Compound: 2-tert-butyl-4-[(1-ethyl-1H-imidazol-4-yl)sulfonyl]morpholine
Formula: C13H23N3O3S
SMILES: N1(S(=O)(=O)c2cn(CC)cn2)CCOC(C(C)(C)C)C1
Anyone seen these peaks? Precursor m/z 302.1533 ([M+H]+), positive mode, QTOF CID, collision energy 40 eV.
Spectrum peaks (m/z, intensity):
data = [(159.0228, 100), (128.1076, 15, "C7H14NO+"), (95.0608, 13, "C5H7N2+"), (202.0656, 9, "C7H12N3O2S+"), (177.0333, 9), (161.0193, 6), (86.0604, 6, "C4H8NO+"), (115.0329, 4, "C4H7N2S+")]
